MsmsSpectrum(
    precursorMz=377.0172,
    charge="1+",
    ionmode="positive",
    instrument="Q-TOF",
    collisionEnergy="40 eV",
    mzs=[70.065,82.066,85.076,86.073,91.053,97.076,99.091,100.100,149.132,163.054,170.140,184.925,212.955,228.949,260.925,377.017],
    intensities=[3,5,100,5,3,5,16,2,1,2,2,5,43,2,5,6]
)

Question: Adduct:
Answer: [M+H]+
Question: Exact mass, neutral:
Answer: 376.0092
Question: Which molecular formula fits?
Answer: C13H17BrN2O4S
Question: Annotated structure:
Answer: CC1CN(S(=O)(=O)c2cc3c(cc2Br)OCCO3)CCN1
